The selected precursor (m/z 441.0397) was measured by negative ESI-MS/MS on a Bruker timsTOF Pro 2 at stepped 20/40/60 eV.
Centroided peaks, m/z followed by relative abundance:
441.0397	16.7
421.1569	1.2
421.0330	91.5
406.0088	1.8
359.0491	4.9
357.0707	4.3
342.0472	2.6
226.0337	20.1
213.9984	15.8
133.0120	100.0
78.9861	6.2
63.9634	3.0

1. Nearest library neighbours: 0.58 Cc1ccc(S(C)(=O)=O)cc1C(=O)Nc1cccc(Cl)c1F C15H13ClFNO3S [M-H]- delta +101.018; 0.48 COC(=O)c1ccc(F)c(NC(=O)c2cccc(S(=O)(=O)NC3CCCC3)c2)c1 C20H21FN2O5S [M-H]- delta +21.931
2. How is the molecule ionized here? [M-H]-
3. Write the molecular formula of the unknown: C21H15FN2O4S2
4. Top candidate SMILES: CS(=O)(=O)c1ccc(F)c(NC(=O)c2sc(-c3ccco3)nc2-c2ccccc2)c1
